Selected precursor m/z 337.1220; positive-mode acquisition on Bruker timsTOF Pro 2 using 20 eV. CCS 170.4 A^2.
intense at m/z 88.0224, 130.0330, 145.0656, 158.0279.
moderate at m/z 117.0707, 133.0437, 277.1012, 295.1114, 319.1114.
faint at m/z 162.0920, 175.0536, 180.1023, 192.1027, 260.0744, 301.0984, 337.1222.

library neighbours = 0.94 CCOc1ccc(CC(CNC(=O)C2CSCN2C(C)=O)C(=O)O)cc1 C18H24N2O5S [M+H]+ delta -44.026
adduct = [M+H]+
formula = C16H20N2O4S
fragments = 277.1012 C14H17N2O2S+, 158.0279 C6H8NO2S+, 145.0656 C10H9O+, 130.0330 C5H8NOS+, 88.0224 C3H6NS+
groups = carboxylic acid, amide, thioether, benzene ring
smiles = c1cccc(CC(CNC(=O)C2CSCN2C(C)=O)C(=O)O)c1
